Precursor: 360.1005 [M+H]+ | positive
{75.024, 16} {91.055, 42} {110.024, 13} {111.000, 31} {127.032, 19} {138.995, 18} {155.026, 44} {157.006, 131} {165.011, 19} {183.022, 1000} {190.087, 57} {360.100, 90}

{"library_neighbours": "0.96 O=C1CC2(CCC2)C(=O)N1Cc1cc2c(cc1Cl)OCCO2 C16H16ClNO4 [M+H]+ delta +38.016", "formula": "C19H18ClNO4", "diagnostic_ions": "91.055 = benzyl/tropylium", "smiles": "O=C1C2C3C=CC(CC3)C2C(=O)N1Cc1cc2c(cc1Cl)OCCO2", "instrument": "Bruker timsTOF Pro 2", "collision_energy": "stepped 20/40/60 eV", "ccs": "176.6"}
